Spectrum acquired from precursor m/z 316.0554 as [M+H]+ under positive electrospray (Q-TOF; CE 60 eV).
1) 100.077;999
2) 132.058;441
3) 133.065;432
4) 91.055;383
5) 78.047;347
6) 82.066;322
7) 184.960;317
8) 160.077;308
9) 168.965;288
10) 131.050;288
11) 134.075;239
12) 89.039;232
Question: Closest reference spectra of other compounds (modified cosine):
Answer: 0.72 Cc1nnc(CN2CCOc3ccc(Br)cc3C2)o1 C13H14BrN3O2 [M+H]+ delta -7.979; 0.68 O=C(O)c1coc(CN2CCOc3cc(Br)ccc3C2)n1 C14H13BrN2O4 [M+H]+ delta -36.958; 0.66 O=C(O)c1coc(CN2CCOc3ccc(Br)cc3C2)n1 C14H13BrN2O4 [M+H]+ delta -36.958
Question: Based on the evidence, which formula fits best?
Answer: C13H18BrNO3
Question: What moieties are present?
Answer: alcohol; methoxy; tertiary amine; benzene ring; aryl bromide
Question: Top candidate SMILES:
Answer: COCC(O)CN1CCOc2ccc(Br)cc2C1
